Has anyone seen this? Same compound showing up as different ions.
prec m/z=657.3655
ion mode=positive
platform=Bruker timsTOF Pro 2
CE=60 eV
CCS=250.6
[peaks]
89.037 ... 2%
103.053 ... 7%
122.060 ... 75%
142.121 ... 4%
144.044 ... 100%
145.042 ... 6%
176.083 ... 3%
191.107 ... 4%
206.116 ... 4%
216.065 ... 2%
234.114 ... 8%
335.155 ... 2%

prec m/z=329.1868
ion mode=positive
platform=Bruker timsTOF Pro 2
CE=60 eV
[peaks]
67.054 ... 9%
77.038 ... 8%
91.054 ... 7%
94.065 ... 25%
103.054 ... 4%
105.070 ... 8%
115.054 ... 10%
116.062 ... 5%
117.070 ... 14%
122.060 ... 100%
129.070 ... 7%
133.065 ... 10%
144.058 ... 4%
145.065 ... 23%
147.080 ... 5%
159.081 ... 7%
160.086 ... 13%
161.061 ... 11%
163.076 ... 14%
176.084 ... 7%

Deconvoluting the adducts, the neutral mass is 328.1791 from 657.3655 as [2M+H]+; 328.1795 from 329.1868 as [M+H]+.
Question: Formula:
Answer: C19H24N2O3
Question: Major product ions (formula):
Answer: from the [M+H]+ precursor, 163.076 C10H11O2+; 145.065 C10H9O+; 122.060 C7H8NO+; 117.070 C9H9+; 94.065 C6H8N+
Question: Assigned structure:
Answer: COc1cc2c(cc1OC)CCN(C(=O)c1ccc(C)n1C)CC2
